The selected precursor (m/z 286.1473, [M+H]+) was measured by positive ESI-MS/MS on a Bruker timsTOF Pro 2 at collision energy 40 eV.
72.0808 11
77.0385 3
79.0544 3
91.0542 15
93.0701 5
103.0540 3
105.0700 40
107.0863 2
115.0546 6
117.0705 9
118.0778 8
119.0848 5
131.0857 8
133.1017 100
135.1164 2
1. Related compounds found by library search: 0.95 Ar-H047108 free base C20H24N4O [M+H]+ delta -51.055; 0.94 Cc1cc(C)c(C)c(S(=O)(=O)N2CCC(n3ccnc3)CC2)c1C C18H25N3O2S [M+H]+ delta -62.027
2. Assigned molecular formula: C14H23NO3S
3. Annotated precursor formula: C14H24NO3S+
4. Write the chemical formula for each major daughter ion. 133.1017 C10H13+, 131.0857 C10H11+, 119.0848 C9H11+, 118.0778 C9H10+, 117.0705 C9H9+, 115.0546 C9H7+, 72.0808 C4H10N+
5. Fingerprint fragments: 77.0385 = phenyl
6. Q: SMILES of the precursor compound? CCC(CO)NS(=O)(=O)c1c(C)c(C)cc(C)c1C
